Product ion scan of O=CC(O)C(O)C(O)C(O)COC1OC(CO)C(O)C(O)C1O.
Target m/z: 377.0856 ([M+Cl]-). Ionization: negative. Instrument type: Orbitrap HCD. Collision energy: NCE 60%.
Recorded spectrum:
59.0134:100
71.0134:44
85.0291:18
89.0240:27
101.0239:19
